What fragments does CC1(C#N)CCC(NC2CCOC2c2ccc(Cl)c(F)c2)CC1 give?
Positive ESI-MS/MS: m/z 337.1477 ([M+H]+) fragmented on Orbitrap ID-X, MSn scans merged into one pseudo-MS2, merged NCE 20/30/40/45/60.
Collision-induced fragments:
LARGE (30-100%): 139.123 [C8H15N2+] / 143.006 [C7H5ClF+] / 337.148 [C18H23ClFN2O+] | MEDIUM (5-30%): 67.054 [C5H7+] / 68.049 [C4H6N+] / 85.076 / 95.085 [C7H11+] / 107.029 [C7H4F+] / 108.037 [C7H5F+] / 111.092 [C6H11N2+] / 134.053 [C9H7F+] / 146.053 [C10H7F+] / 163.079 [C10H10FN+] / 186.048 [C9H10ClFN+] / 198.048 [C10H10ClFN+] / 199.032 [C10H9ClFO+] / 216.059 [C10H12ClFNO+] / 319.137 [C18H21ClFN2+] | SMALL (0-5%): 56.049 [C3H6N+] / 57.013
